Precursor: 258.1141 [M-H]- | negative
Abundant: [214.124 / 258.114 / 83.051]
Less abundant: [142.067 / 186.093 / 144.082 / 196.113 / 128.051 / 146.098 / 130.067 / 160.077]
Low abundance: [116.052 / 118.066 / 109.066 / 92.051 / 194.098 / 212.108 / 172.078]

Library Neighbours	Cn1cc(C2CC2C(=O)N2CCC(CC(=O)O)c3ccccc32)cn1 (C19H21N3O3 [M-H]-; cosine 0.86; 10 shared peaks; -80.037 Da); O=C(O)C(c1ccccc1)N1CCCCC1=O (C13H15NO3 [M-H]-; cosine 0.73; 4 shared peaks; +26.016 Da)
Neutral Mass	259.1208
Formula	C15H17NO3
Precursor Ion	C15H16NO3-
Fragments	214.124 C14H16NO-; 196.113 C14H14N-; 186.093 C12H12NO-; 146.098 C10H12N-; 144.082 C10H10N-; 142.067 C10H8N-; 128.051 C9H6N-; 83.051 C5H7O-
Neutral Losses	CO2 (carbon dioxide) to 214.124
Rdbe	8
Smiles	O=C(O)CC1CCN(C(=O)C2CC2)c2ccccc21
Name	2-(1-cyclopropanecarbonyl-1,2,3,4-tetrahydroquinolin-4-yl)acetic acid
Instrument	Bruker timsTOF Pro 2
Collision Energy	stepped 20/40/60 eV
Ccs	168.8
